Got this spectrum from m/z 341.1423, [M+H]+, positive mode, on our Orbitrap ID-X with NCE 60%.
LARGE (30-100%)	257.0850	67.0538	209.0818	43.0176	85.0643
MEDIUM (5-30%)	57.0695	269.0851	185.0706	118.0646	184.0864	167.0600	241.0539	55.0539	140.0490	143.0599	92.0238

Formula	C18H20N4OS
Smiles	C(Nc1nc(SC)nc(-c2ccc(C)cc2)c1C#N)C1CCCO1
